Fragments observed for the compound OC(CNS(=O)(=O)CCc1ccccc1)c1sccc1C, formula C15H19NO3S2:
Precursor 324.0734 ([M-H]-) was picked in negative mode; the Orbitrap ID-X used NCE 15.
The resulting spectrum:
58.0293 [0.18][C2H4NO-]  64.9697 [0.48][HO2S-]  72.0085 [0.03]  75.9856 [0.26][CH2NOS-]  121.9911 [0.03][C2H4NO3S-]
156.0481 [0.18][C7H10NOS-]  220.0097 [1.00][C7H10NO3S2-]  226.0535 [0.04][C10H12NO3S-]  324.0724 [0.26][C15H18NO3S2-]
